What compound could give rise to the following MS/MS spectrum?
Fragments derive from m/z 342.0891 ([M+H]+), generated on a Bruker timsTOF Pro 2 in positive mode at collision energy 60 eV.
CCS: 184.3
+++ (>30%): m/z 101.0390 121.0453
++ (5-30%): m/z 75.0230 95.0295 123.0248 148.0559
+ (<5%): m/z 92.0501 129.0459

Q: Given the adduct [M+H]+, what is the neutral mass? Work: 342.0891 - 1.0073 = 341.0818 Da.
Of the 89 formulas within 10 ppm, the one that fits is C17H12FN3O4 (+1.9 ppm, RDBE 13).
Subformula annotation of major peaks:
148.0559 C9H7FN+, loss of C8H6N2O4
95.0295 C6H4F+, loss of C11H9N3O4
75.0230 C6H3+, loss of C11H10FN3O4
Solution: 2-[2-(4-fluorophenyl)-1,3-oxazol-4-yl]-N-(4-nitrophenyl)acetamide (C17H12FN3O4), SMILES c1oc(-c2ccc(F)cc2)nc1CC(=O)Nc1ccc([N+](=O)[O-])cc1.
